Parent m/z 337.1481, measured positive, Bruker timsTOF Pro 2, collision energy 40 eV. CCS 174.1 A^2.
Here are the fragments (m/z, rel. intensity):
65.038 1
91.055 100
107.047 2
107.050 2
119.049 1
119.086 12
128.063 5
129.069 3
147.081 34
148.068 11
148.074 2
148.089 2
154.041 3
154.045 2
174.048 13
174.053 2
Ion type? [M+H]+. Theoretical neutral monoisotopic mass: 336.1398. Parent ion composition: C16H19F2N4O2+. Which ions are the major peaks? 174.048 C6H6F2N3O+; 148.068 C5H8F2N3+; 147.081 C10H11O+. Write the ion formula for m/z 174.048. C6H6F2N3O+. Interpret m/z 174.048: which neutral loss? C10H13NO. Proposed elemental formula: C16H18F2N4O2. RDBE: 9. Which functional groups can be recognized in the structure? urea; benzene ring; pyrazole. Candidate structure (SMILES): CC(NC(=O)Nc1ccn(CC(F)F)n1)C1COc2ccccc21.
